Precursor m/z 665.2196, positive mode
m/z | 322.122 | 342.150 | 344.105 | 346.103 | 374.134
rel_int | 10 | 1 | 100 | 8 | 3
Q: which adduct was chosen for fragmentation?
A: [2M+Na]+
Q: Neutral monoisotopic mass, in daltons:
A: 321.1147
Q: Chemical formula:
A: C15H19N3O3S
Q: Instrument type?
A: Bruker timsTOF Pro 2
Q: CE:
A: 20 eV
Q: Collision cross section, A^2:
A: 260.4
